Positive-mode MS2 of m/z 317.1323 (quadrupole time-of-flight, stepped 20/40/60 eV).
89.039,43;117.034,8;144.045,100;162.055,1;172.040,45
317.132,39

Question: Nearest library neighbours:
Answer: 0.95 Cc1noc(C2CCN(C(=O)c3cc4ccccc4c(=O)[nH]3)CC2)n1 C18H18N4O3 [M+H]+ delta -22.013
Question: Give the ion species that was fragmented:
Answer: [M+H]+
Question: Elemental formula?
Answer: C17H20N2O2S
Question: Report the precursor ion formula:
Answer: C17H21N2O2S+
Question: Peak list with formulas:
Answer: 172.040 C10H6NO2+, 144.045 C9H6NO+
Question: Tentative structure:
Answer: C1CN(C(=O)c2cc3ccccc3c(=O)[nH]2)CC(C(C)C)S1
